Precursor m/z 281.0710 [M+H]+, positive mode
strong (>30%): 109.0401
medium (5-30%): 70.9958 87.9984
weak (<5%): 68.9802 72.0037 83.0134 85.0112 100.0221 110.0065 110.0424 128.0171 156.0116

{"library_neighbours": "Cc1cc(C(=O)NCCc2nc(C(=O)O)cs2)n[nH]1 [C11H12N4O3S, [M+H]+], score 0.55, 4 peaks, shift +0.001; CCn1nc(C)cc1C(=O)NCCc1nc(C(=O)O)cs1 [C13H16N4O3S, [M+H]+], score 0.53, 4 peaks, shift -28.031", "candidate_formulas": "C11H12N4O3S (+2.5 ppm), C5H15Cl2FN6O2 (+7.0 ppm), C6H12F4N4O2S (+7.2 ppm), C10H15Cl2FN4 (-7.3 ppm), C13H10F2N2O3 (-7.9 ppm); 42 CHNOPSFCl formulas within 10 ppm", "formula": "C11H12N4O3S", "fragments": "156.0116 C6H6NO2S+, 109.0401 C5H5N2O+, 100.0221 C4H6NS+", "smiles": "Cc1cc(C(=O)NCc2nc(C)c(C(=O)O)s2)n[nH]1", "instrument": "Bruker timsTOF Pro 2", "collision_energy": "60 eV", "ccs": "163.1"}
